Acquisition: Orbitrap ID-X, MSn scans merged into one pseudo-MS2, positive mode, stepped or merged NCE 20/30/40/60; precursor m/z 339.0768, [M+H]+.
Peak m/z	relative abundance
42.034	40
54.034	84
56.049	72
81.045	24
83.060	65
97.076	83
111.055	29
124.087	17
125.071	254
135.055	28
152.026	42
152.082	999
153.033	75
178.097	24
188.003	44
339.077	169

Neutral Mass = 338.0701
Formula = C15H16Cl2N4O
Rdbe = 9
Groups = aniline nitrogen; benzene ring; piperazine; aryl chloride
Smiles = Cn1ccnc(N2CCN(c3cccc(Cl)c3Cl)CC2)c1=O
